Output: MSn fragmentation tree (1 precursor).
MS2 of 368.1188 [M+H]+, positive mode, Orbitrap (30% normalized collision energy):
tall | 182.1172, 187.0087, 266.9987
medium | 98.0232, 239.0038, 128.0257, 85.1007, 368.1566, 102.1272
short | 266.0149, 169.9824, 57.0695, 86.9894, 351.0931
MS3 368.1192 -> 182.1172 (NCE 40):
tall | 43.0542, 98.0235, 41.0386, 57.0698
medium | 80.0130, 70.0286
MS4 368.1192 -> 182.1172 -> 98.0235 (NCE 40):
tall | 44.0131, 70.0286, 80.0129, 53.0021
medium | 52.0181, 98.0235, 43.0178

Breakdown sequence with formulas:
C17H23ClN3O2S+ -(C7H7ClN2S)-> C10H16NO2+ -(C6H12)-> C4H4NO2+
1. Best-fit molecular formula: C17H22ClN3O2S
2. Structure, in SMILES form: CCCCCCNC(=O)CC1SC(Nc2ccc(Cl)cc2)=NC1=O
